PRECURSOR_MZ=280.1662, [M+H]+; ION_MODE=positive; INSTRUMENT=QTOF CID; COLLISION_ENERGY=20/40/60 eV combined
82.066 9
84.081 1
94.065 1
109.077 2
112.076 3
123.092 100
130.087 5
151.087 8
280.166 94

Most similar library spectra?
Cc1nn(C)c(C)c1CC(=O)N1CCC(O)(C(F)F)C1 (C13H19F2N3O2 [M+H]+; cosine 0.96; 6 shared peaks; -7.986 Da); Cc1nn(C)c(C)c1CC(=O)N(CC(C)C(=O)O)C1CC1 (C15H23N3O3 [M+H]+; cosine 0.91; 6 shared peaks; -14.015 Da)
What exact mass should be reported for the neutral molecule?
279.1583
So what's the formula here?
C14H21N3O3
Formula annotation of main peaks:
151.087 C8H11N2O+; 130.087 C6H12NO2+; 123.092 C7H11N2+; 82.066 C5H8N+
Assigned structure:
Cc1nn(C)c(C)c1CC(=O)N1CCC(C(=O)O)CC1
